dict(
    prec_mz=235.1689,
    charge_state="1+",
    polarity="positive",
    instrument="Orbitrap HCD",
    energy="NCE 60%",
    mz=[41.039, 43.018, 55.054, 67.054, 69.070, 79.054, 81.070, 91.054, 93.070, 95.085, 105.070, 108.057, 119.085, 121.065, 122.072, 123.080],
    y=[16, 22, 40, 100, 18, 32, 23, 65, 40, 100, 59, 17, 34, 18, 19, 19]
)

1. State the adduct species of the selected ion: [M+H]+
2. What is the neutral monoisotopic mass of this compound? 234.1620
3. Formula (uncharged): C15H22O2
4. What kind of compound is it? Lipids and lipid-like molecules > Prenol lipids > Sesquiterpenoids
5. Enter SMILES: CC1C(O)CCC2=CC(=O)C(=C(C)C)CC21C
6. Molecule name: Isopetasol
